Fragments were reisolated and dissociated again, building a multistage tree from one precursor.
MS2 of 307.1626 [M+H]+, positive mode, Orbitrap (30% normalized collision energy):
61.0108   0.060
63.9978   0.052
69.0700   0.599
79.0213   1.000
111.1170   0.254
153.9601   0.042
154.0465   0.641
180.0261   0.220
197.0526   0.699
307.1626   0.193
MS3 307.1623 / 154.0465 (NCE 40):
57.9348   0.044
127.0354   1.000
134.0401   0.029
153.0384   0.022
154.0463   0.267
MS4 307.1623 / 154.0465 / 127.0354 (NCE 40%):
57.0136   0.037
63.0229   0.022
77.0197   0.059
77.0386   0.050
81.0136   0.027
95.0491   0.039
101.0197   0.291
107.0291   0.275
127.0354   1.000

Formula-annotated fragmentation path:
C17H21F2N2O+, minus C9H15NO gives C8H6F2N+, minus CHN gives C7H5F2+
- Give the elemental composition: C17H20F2N2O
- Identify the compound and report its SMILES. CC1(C)CCC(NC(=O)c2cc3c(F)cc(F)cc3[nH]2)CC1
